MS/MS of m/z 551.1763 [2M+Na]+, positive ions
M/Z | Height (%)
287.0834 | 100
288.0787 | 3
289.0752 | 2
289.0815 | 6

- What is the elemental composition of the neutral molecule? C13H16N2O2S
- Instrument: Bruker timsTOF Pro 2
- Energy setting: 40 eV
- CCS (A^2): 239.8
